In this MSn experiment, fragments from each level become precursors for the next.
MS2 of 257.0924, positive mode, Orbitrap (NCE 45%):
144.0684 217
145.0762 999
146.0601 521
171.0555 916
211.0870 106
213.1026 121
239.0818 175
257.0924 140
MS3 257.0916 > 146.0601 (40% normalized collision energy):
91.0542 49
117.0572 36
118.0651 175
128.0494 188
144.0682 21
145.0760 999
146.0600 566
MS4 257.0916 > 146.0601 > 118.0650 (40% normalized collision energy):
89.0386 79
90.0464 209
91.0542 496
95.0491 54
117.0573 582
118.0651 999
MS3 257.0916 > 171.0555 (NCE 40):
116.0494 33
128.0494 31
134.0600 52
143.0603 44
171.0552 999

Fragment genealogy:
C14H13N2O3+ -(C4H6O2)-> C10H7N2O+
1. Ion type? [M+H]+
2. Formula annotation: C14H12N2O3
3. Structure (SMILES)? C1C(C(=O)O)C1C(=O)Nc1ccc2ncccc2c1
